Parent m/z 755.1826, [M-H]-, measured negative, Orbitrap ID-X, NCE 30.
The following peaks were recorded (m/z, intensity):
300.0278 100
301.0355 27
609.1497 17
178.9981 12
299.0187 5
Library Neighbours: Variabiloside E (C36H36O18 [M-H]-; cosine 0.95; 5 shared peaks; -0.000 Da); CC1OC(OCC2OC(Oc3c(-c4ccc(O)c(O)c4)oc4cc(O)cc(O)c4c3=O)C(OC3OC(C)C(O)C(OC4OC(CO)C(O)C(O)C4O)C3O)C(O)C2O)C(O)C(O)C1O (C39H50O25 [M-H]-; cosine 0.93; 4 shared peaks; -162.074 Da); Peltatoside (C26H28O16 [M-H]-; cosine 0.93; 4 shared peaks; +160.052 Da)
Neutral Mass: 756.1902
Formula: C36H36O18
Fragments: 301.0355 C15H9O7-, 300.0278 C15H8O7-, 299.0187 C15H7O7-
Class: Flavonoids
Np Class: Shikimates and Phenylpropanoids; Flavonoids
Name: Quercetin 3-O-[2''-O-(6'''-O-p-coumaroyl)-b-D-glucopyranosyl]-a-L-rhamnopyranoside
Smiles: CC1OC(Oc2c(-c3ccc(O)c(O)c3)oc3cc(O)cc(O)c3c2=O)C(OC2OC(COC(=O)C=Cc3ccc(O)cc3)C(O)C(O)C2O)C(O)C1O
Reported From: Ginkgo biloba
